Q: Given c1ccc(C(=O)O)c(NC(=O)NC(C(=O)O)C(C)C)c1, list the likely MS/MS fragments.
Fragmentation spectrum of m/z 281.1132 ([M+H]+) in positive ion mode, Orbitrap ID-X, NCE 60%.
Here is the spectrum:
peak_mz      INTENSITY %  Ion
55.0539      8            C4H7+
65.0382      6            C5H5+
72.0804      19           C4H10N+
90.0334      4            C6H4N+
92.0490      31           C6H6N+
120.0439     100          C7H6NO+
146.0232     12           C8H4NO2+
